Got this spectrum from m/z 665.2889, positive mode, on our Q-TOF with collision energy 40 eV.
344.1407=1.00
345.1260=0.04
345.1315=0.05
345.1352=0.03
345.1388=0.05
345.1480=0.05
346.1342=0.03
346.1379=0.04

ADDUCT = [2M+Na]+
FORMULA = C16H23N3O2S
